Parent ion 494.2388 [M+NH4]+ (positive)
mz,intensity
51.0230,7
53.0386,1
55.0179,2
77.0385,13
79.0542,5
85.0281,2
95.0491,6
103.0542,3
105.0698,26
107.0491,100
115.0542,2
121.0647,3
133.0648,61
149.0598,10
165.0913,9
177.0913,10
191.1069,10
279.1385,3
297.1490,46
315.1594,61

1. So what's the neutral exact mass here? 476.2046
2. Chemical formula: C25H32O9
3. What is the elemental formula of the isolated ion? C25H36NO9+
4. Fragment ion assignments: 315.1594 C19H23O4+, 297.1490 C19H21O3+, 133.0648 C9H9O+, 107.0491 C7H7O+, 105.0698 C8H9+
5. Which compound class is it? Diarylheptanoids / Linear diarylheptanoids
6. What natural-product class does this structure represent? Shikimates and Phenylpropanoids; Diarylheptanoids; Linear diarylheptanoids
7. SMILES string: O=C(CCc1ccc(O)cc1)CC(CCc1ccc(O)cc1)OC1OC(CO)C(O)C(O)C1O
8. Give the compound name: 1,7-bis(4-hydroxyphenyl)-5-[(2R,3R,4S,5S,6R)-3,4,5-trihydroxy-6-(hydroxymethyl)oxan-2-yl]oxyheptan-3-one
9. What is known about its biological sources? Betula platyphylla, Betula pendula, Alnus japonica, Betula papyrifera and others
10. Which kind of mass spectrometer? Orbitrap ID-X, MSn scans merged into one pseudo-MS2
11. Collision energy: stepped or merged NCE 15/20/40/60
